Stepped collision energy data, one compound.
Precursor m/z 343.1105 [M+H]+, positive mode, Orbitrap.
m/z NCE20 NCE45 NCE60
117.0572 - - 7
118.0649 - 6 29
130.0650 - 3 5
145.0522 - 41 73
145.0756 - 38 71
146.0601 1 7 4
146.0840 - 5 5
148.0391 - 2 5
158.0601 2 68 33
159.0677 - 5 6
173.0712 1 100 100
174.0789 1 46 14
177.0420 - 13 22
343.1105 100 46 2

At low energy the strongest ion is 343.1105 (C18H19N2O3S+), but at high energy 173.0712 (C10H9N2O+) outgrows it.
Main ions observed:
174.0789 C10H10N2O+; 173.0712 C10H9N2O+; 158.0601 C10H8NO+; 145.0756 C9H9N2+; 145.0522 C9H7NO+; 118.0649 C8H8N+
Proposed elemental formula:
C18H18N2O3S
SMILES:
C(NS(=O)(=O)c1cc(C)ccc1C)c1ccc(-c2ccco2)nc1
